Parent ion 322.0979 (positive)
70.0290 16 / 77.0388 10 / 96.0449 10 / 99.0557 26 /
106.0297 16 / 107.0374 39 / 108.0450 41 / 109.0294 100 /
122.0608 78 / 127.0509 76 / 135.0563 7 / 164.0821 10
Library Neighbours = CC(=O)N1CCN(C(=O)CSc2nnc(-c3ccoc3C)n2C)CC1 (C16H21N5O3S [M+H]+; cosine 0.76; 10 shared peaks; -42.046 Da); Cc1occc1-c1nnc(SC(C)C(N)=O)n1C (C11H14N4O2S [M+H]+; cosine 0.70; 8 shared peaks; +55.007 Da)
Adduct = [M+H]+
Candidate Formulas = C13H12F5N3O (+1.8 ppm), C13H15N5O3S (+3.3 ppm), C16H17FNO3P (-7.4 ppm); 63 CHNOPSFCl formulas within 10 ppm
Formula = C13H15N5O3S
Precursor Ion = C13H16N5O3S+
Rdbe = 9
Smiles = Cc1occc1-c1nnc(SCC(=O)N2CCNC2=O)n1C
Instrument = Bruker timsTOF Pro 2
Collision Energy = 60 eV
Ccs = 173.0
